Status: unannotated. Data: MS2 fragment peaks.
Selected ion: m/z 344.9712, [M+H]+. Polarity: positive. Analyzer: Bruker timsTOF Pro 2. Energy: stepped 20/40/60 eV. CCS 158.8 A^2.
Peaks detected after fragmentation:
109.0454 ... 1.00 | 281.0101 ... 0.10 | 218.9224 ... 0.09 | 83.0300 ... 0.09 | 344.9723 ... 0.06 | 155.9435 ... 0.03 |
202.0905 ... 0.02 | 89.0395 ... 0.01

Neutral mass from [M+H]+: 344.9712 - 1.0073 = 343.9639 Da.
The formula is C12H10BrFN2O2S (+2.6 ppm, RDBE 8).
Major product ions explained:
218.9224 C5H4BrN2OS+, loss of C7H7FO
109.0454 C7H6F+, loss of C5H5BrN2O2S; fluorobenzyl
Fragments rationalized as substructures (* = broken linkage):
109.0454 *Cc1cccc(F)c1
The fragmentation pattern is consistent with O=S(=O)(Cc1cccc(F)c1)Nc1ccc(Br)cn1, formula C12H10BrFN2O2S.
